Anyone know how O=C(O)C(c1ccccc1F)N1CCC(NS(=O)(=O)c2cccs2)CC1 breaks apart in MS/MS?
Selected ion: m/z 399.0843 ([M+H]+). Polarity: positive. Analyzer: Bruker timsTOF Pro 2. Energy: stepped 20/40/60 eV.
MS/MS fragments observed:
| peak_mz | INTENSITY |
| --- | --- |
| 84.081 | 0.096 |
| 97.046 | 0.183 |
| 125.041 | 0.303 |
| 153.036 | 0.226 |
| 236.109 | 0.436 |
| 353.079 | 0.079 |
| 399.085 | 1.000 |
